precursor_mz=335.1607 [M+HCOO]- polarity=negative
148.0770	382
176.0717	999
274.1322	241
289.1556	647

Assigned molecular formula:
C16H22N2O3
Annotate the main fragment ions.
289.1556 C16H21N2O3-, 274.1322 C15H18N2O3-, 176.0717 C10H10NO2-, 148.0770 C9H10NO-
How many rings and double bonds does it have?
7
Detected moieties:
amide; lactam; methoxy; benzene ring
Structure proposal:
c1c(C)c(NC(=O)C2CCCC(=O)N2)c(C)c(C)c1OC
Instrument:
Orbitrap ID-X, MSn scans merged into one pseudo-MS2
CE:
stepped or merged NCE 15/20/40/60
